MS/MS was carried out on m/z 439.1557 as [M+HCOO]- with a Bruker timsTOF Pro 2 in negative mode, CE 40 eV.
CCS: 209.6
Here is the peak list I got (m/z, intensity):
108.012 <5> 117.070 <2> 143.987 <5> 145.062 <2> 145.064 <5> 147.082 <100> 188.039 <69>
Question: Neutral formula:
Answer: C19H26N2O5S
Question: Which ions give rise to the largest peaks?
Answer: 188.039 C7H10NO3S-; 147.082 C10H11O-; 145.064 C10H9O-; 143.987 C5H4O3S-; 108.012 C2H6NO2S-
Question: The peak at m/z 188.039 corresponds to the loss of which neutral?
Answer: C13H17NO4
Question: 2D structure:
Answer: Cc1ccc(CC(CO)CNC(=O)c2cc(S(=O)(=O)N(C)C)c(C)o2)cc1
